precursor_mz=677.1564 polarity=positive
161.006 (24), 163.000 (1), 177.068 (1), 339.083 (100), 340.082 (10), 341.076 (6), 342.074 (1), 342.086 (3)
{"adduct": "[2M+H]+", "formula": "C15H18N2O3S2", "smiles": "NS(=O)(=O)CC1CCN(C(=O)c2cc3ccccc3s2)CC1", "name": "[1-(1-benzothiophene-2-carbonyl)piperidin-4-yl]methanesulfonamide", "instrument": "Bruker timsTOF Pro 2", "collision_energy": "40 eV", "ccs": "246.9"}
